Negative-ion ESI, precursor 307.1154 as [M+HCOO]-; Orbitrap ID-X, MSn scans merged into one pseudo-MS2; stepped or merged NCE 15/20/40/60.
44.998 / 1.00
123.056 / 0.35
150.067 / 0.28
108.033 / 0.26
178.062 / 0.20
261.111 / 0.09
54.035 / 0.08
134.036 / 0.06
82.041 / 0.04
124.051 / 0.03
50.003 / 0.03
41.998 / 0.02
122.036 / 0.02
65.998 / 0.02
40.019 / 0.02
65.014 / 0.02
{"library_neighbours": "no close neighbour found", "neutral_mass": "262.1178", "candidate_formulas": "C8H18ClF3N4 (0.0 ppm), C11H22N2OS2 (-0.6 ppm), C11H14N6O2 (-2.4 ppm), C6H14F4N6O (+2.6 ppm); 7 CHNOPSFCl formulas within 5 ppm", "formula": "C11H14N6O2", "fragments": "150.067 C7H8N3O-; 123.056 C6H7N2O-; 108.033 C5H4N2O-", "smiles": "COc1ccnc(N2CC(O)(c3cnnn3C)C2)n1"}
